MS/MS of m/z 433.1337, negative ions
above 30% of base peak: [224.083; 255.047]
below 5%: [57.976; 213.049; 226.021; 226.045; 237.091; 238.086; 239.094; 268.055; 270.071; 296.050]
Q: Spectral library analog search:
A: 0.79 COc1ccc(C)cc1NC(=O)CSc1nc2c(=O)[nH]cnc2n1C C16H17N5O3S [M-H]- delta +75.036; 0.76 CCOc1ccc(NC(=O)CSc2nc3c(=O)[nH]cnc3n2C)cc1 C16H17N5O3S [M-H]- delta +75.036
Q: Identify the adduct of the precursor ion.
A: [M-H]-
Q: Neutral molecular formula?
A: C23H22N4O3S
Q: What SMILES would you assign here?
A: COc1ccccc1CNC(=O)CSc1nc2c(-c3ccccc3)c[nH]c2c(=O)n1C
Q: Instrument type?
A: Orbitrap ID-X
Q: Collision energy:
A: 45% (normalized)
